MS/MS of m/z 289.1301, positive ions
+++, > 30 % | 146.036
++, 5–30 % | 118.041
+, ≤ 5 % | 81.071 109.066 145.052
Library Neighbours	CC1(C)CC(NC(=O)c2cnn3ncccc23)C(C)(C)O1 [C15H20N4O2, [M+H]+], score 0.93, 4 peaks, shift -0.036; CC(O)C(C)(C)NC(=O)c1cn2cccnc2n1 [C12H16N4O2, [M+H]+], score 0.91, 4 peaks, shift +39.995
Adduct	[M+H]+
Formula	C14H16N4O3
Precursor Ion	C14H17N4O3+
Groups	carboxylic acid, amide, pyrazole, pyrimidine
Smiles	O=C(NC1CCCCC1C(=O)O)c1cnn2cccnc12
Instrument	Bruker timsTOF Pro 2
Collision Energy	40 eV
Ccs	162.5
